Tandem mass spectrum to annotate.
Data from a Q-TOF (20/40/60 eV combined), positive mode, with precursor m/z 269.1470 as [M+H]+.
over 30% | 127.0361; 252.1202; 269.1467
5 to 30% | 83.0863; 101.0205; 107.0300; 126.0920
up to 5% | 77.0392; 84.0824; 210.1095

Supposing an [M+H]+ ion, M works out to 269.1470 - 1.0073 = 268.1397 Da.
Elemental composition C14H18F2N2O (+3.7 ppm, RDBE 6), picked from 17 formulas within 10 ppm.
Can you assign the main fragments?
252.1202 C14H16F2NO+, loss of ammonia (H3N)
127.0361 C7H5F2+, loss of C7H14N2O
126.0920 C7H12NO+, loss of C7H7F2N
84.0824 C5H10N+, loss of C9H9F2NO
83.0863 C6H11+, loss of C8H8F2N2O
Conclusion: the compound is C1(CC(=O)NCc2ccc(F)c(F)c2)CCC(N)C1, formula C14H18F2N2O.
